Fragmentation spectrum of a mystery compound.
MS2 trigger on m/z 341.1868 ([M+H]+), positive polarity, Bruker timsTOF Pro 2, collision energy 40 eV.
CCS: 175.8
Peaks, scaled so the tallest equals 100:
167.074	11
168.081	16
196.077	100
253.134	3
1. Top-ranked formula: C20H24N2O3
2. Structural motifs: amide, benzene ring, pyridine
3. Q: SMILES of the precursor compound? Cc1c(C(=O)NC(C)COC2CCOC2)cccc1-c1ccccn1
